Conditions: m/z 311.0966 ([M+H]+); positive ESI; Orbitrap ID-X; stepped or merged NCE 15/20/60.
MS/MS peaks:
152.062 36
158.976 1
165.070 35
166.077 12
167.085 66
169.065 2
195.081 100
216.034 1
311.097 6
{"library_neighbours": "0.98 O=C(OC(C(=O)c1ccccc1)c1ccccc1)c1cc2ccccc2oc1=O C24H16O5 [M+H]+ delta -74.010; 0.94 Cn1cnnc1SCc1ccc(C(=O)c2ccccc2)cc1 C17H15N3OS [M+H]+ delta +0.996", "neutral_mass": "310.0888", "candidate_formulas": "C16H14N4OS (+1.6 ppm), C8H15F5N4OS (+2.1 ppm), C11H9F3N8 (-2.9 ppm), C8H18F3N2O5P (-3.9 ppm); 29 CHNOPSFCl formulas within 5 ppm", "formula": "C16H14N4OS", "fragments": "195.081 C14H11O+, 167.085 C13H11+, 166.077 C13H10+, 165.070 C13H9+", "rdbe": "12", "smiles": "Cn1nnnc1SC(C(=O)c1ccccc1)c1ccccc1"}
